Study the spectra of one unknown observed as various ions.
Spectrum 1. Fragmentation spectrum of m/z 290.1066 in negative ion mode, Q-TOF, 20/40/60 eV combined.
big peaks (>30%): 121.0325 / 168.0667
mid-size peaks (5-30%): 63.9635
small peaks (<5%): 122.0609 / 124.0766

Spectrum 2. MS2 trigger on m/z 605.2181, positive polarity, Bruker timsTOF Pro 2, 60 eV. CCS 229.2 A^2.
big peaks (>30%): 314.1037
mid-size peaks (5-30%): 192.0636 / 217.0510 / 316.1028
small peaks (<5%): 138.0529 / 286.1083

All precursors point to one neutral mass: 291.1139 from 290.1066 as [M-H]-, 291.1144 from 605.2181 as [2M+Na]+.
1. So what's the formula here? C12H21NO5S
2. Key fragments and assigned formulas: from the [2M+Na]+ precursor, 314.1037 C12H21NNaO5S+; 192.0636 C8H11NNaO3+
3. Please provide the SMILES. CC(C)CS(=O)(=O)CCC(=O)N1CCCC1C(=O)O
